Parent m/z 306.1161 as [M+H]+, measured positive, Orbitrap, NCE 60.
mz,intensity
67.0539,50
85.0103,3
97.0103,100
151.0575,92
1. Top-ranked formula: C16H19NO3S
2. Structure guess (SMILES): O=C(NCC(O)c1ccoc1)C1(c2cccs2)CCCC1
